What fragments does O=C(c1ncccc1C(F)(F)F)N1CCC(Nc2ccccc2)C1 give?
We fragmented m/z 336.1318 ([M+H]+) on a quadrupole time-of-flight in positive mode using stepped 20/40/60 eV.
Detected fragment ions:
(70.066, 4) [C4H8N+]
(77.039, 3) [C6H5+]
(91.055, 3)
(94.066, 3) [C6H8N+]
(106.066, 8)
(118.066, 12)
(126.016, 8)
(134.086, 3)
(146.022, 100) [C6H3F3N+]
(146.097, 3)
(174.017, 26) [C7H3F3NO+]
(203.043, 4) [C8H6F3N2O+]
(243.074, 18) [C11H10F3N2O+]
(270.083, 4) [C15H10F2N3+]
(308.100, 6) [C15H13F3N3O+]
(336.132, 72) [C17H17F3N3O+]
